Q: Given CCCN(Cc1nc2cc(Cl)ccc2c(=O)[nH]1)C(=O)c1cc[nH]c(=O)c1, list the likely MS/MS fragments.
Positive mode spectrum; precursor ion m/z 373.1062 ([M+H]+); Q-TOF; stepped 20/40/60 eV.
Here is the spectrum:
373.106 100 C18H18ClN4O3+
355.096 15 C18H16ClN4O2+
208.028 7 C9H7ClN3O+
181.017 7 C8H6ClN2O+
122.024 98 C6H4NO2+
94.029 58 C5H4NO+
66.034 13 C4H4N+
Ion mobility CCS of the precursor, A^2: 189.1
